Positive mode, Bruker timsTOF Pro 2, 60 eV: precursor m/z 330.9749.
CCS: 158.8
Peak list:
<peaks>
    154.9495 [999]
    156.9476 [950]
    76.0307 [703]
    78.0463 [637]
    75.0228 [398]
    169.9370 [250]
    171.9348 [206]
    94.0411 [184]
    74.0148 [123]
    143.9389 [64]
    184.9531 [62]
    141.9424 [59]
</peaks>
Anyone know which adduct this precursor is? [M+H]+. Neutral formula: C11H11BrN2O3S. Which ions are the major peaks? 169.9370 C6H3BrO+; 154.9495 C6H4Br+; 78.0463 C6H6+; 76.0307 C6H4+; 75.0228 C6H3+. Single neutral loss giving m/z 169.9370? C5H9N2O2S. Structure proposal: COc1ccc(Br)cc1S(=O)(=O)n1ccc(C)n1. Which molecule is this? 1-(5-bromo-2-methoxybenzenesulfonyl)-3-methyl-1H-pyrazole.
